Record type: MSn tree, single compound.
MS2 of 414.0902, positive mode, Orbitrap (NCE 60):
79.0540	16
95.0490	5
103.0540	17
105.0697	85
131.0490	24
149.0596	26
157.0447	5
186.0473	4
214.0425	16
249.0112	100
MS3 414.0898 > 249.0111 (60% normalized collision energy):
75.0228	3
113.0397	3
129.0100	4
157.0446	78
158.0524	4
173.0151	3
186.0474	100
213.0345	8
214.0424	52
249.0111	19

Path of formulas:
C22H18ClFNO4+ -(C9H11NO2)-> C13H7ClFO2+
Q: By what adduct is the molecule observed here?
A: [M+H]+
Q: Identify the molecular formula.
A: C22H17ClFNO4
Q: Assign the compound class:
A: Benzene and substituted derivatives / Benzoic acids and derivatives
Q: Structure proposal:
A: CC(NC(=O)c1cc(Cl)ccc1Oc1ccc(F)cc1)c1ccc(C(=O)O)cc1
